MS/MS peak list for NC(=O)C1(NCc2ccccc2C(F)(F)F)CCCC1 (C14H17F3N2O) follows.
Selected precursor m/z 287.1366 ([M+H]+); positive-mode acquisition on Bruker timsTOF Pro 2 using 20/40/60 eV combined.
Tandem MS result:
242.116 100 C13H15F3N+
159.042 89 C8H6F3+
109.045 34 C7H6F+
136.056 11 C8H7FN+
287.137 11 C14H18F3N2O+
222.109 10 C13H14F2N+
202.103 6 C13H13FN+
119.029 4 C8H4F+
116.050 2
139.036 2 C8H5F2+
